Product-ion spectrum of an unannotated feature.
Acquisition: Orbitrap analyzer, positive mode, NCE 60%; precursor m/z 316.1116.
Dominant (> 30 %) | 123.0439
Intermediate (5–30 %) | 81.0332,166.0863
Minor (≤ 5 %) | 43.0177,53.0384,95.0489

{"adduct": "[M+H]+", "neutral_mass": "315.1041", "precursor_ion": "C16H18N3O2S+", "fragments": "166.0863 C9H12NO2+; 123.0439 C7H7O2+; 95.0489 C6H7O+; 81.0332 C5H5O+; 53.0384 C4H5+; 43.0177 C2H3O+", "formula": "C16H17N3O2S", "rdbe": "10", "groups": "amide; furan; thiophene; pyrazole", "smiles": "Cc1cc(C(=O)NCCn2ccc(-c3cccs3)n2)c(C)o1"}
